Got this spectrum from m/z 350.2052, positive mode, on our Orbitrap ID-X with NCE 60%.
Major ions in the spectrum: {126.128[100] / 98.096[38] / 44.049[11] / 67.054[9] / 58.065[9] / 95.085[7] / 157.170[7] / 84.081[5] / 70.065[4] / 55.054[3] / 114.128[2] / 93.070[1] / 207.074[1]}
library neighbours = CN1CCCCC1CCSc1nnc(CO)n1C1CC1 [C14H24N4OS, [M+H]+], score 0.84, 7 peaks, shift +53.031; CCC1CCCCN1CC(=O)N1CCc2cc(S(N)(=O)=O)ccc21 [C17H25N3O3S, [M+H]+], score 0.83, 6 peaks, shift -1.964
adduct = [M+H]+
neutral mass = 349.1977
formula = C16H26F3N3O2
fragments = 126.128 C8H16N+, 98.096 C6H12N+, 44.049 C2H6N+
smiles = C(CN(C)C(=O)C1CCC(C(F)(F)F)NC1=O)C1CCCCN1C
